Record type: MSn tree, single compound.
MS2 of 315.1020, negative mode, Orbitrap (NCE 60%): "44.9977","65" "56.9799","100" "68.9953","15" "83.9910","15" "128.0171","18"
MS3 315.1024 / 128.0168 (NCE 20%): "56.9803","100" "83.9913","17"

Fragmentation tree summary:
C13H19N2O5S-, minus C8H13NO4 gives C5H6NOS-
ADDUCT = [M+HCOO]-
FORMULA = C12H18N2O3S
SMILES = CC(O)c1ncc(C(=O)NC2(C)CCOCC2)s1
